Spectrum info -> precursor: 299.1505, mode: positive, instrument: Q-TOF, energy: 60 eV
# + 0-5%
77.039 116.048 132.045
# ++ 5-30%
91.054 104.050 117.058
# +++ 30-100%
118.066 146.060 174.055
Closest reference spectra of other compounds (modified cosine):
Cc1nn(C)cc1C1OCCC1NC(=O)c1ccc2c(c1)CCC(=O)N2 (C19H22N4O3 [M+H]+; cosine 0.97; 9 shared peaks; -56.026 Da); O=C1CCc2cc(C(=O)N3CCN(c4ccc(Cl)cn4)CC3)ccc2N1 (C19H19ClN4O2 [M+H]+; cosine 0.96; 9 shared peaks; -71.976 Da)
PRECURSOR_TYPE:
[M+H]+
From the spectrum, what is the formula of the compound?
C16H18N4O2
Key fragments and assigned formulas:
174.055 C10H8NO2+, 146.060 C9H8NO+, 118.066 C8H8N+, 117.058 C8H7N+, 104.050 C7H6N+, 91.054 C7H7+
Marker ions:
91.054 = benzyl/tropylium, 77.039 = phenyl
Structure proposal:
O=C1CCc2cc(C(=O)NCCCn3ccnc3)ccc2N1
